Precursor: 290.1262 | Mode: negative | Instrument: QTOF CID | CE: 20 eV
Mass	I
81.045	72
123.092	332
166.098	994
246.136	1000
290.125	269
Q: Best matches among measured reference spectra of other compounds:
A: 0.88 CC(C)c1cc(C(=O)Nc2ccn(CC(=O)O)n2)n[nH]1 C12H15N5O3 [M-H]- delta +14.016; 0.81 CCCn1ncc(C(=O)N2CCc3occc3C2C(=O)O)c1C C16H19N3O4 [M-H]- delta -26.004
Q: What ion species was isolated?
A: [M-H]-
Q: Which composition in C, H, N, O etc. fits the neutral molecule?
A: C13H17N5O3
Q: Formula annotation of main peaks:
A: 246.136 C12H16N5O-, 166.098 C8H12N3O-, 123.092 C7H11N2-
Q: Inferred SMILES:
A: Cc1c(C(=O)Nc2ccn(CC(=O)O)n2)cnn1C(C)C
